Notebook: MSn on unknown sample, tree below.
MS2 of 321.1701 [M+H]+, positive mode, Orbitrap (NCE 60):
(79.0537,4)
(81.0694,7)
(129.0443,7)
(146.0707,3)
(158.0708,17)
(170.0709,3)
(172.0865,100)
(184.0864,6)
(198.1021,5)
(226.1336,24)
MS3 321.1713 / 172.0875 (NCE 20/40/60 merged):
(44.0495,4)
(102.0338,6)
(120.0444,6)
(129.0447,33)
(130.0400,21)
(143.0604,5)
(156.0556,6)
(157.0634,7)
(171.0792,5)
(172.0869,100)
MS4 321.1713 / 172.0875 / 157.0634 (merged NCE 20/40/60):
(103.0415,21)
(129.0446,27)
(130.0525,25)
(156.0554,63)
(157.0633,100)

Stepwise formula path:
C19H21N4O+, minus C9H11NO gives C10H10N3+, minus CH3 gives C9H7N3+
Formula	C19H20N4O
Smiles	c1ccc2c(N3CCCC(COc4ccncc4)C3)ncnc2c1
